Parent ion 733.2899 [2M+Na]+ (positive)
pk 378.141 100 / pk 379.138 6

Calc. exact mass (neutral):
355.1508
Give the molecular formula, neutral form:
C17H20F3N3O2
Which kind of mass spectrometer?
Bruker timsTOF Pro 2
Energy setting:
20 eV
Collision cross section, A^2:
263.2
